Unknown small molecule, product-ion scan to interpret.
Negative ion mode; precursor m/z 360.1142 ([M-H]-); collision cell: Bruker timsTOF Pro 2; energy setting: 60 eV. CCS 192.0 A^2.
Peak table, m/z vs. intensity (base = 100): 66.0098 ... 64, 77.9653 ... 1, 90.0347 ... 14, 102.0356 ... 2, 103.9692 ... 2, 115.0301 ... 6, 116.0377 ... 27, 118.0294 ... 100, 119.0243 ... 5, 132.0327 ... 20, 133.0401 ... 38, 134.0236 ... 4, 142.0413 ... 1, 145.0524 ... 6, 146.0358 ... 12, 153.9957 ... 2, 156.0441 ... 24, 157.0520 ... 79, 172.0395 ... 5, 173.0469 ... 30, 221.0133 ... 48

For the [M-H]- case the neutral comes to 360.1142 + 1.0073 = 361.1215 Da.
Formula: C16H19N5O3S, +1.7 ppm, RDBE 10 (one of 87 candidates at 10 ppm).
Reading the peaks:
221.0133 C8H5N4O2S-, loss of C8H13NO
173.0469 C8H5N4O-, loss of C8H13NO2S
157.0520 C8H5N4-, loss of C8H13NO3S
146.0358 C7H4N3O-, loss of C9H14N2O2S
145.0524 C7H5N4-, loss of C9H13NO3S
132.0327 C5H2N5-, loss of C11H16O3S
66.0098 C2N3-, loss of C14H18N2O3S
Formula C16H19N5O3S - structure CC1CCC(NC(=O)c2nc3n(n2)-c2ccccc2S(=O)(=O)N3)CC1.
